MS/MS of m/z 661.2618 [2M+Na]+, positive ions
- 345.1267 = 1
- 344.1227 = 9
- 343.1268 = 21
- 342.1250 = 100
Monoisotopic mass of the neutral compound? 319.1354
Write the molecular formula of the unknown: C16H21N3O2S
Which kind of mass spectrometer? Bruker timsTOF Pro 2
Collision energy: 20 eV
Collision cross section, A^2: 245.1
